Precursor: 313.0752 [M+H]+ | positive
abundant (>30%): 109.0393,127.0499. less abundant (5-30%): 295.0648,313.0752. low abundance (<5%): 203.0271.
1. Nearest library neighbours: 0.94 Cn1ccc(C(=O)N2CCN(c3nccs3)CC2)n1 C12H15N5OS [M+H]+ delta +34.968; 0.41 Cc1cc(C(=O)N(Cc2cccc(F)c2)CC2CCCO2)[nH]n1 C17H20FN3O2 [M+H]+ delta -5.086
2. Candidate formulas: C15H12N4O2S (-0.6 ppm), C10H15F2N2O5P (-2.4 ppm), C12H10F2N4O4 (+2.9 ppm), C8H15ClFN6O2P (+4.0 ppm), C12H19ClFO4P (-4.6 ppm); 36 CHNOPSFCl formulas within 5 ppm
3. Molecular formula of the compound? C15H12N4O2S
4. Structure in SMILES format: Cn1ccc(C(=O)Nc2nc3c(s2)COc2ccccc2-3)n1
5. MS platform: Orbitrap ID-X
6. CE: NCE 30
